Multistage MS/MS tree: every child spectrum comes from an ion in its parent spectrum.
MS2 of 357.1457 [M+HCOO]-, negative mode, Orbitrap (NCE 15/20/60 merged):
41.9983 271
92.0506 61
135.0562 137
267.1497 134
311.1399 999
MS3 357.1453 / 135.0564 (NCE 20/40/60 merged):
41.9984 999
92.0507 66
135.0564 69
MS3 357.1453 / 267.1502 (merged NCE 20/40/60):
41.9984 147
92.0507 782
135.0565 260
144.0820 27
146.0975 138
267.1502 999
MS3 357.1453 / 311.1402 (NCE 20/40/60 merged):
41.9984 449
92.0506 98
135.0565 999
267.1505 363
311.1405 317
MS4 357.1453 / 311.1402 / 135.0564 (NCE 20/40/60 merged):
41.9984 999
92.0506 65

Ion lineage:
C19H21N2O5-, minus C12H14O4 gives C7H7N2O-
C19H21N2O5-, minus C2H2O4 gives C17H19N2O-
C19H21N2O5-, minus CH2O2 gives C18H19N2O3-, minus C11H12O2 gives C7H7N2O-
Q: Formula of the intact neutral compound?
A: C18H20N2O3
Q: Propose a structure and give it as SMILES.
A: Cc1ncc(C(=O)O)cc1C(=O)NCc1ccc(C(C)C)cc1
